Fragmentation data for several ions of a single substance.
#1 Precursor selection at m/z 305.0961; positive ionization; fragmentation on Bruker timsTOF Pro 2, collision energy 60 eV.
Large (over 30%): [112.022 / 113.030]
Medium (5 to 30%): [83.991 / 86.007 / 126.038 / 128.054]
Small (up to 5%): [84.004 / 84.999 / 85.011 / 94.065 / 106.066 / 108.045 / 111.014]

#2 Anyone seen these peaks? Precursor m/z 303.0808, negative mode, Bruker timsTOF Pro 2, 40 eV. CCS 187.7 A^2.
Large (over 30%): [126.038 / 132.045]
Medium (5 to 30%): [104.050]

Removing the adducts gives 304.0888 from 305.0961 as [M+H]+; 304.0881 from 303.0808 as [M-H]-.
FORMULA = C15H16N2O3S
FRAGMENTS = from the [M+H]+ precursor, 128.054 C6H10NS+; 126.038 C6H8NS+; 113.030 C5H7NS+; 112.022 C5H6NS+; 86.007 C3H4NS+
SMILES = CC(C)c1ncc(C(=O)Nc2ccc(CC(=O)O)cc2)s1
